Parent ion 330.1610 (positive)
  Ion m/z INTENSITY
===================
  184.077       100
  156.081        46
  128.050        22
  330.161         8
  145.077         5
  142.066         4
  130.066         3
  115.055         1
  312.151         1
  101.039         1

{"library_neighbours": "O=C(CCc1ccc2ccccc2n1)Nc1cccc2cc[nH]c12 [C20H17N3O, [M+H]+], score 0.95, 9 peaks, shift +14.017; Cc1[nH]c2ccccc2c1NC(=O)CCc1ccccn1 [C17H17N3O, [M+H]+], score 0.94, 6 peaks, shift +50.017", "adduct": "[M+H]+", "neutral_mass": "329.1528", "candidate_formulas": "C12H28ClN3O3S (-0.8 ppm), C21H19N3O (+2.8 ppm), C13H23N5O3S (+4.7 ppm), C14H16FN9 (+7.5 ppm); 41 CHNOPSFCl formulas within 10 ppm", "formula": "C21H19N3O", "fragments": "184.077 C12H10NO+; 156.081 C11H10N+; 145.077 C9H9N2+; 142.066 C10H8N+; 130.066 C9H8N+; 128.050 C9H6N+", "groups": "amide, benzene ring, pyridine, indole", "smiles": "Cc1[nH]c2ccccc2c1NC(=O)CCc1ccc2ccccc2n1", "instrument": "Bruker timsTOF Pro 2", "collision_energy": "stepped 20/40/60 eV", "ccs": "182.9"}
